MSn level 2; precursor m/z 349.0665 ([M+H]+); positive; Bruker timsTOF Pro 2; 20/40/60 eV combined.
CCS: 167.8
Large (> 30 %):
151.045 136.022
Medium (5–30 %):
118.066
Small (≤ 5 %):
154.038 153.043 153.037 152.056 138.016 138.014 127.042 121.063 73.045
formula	C16H16N2O3S2
smiles	C1CSc2ccccc2N1S(=O)(=O)c1ccc(NC(C)=O)cc1
